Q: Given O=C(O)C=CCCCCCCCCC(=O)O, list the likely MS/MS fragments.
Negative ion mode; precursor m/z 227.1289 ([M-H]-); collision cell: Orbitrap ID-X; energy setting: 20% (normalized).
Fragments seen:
165.1284 (22) 183.1387 (100) 227.1282 (26).
